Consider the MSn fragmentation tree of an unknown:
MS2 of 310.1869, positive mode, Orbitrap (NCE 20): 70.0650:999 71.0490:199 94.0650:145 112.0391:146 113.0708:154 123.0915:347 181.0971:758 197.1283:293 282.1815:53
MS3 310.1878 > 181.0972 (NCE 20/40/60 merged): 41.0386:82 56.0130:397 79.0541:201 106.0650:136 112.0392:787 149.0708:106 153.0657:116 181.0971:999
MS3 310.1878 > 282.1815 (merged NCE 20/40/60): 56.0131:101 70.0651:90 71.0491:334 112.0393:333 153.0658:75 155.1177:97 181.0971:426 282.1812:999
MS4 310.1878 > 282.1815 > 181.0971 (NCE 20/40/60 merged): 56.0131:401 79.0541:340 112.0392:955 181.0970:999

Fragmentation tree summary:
C14H24N5O3+ -(C5H11N3O)-> C9H13N2O2+
C14H24N5O3+ -(N2)-> C14H24N3O3+ -(C5H11NO)-> C9H13N2O2+
1. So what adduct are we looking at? [M+H]+
2. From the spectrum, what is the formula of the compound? C14H23N5O3
3. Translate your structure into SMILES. COCc1cn(C2CCN(C(=O)NC3CCOCC3)C2)nn1
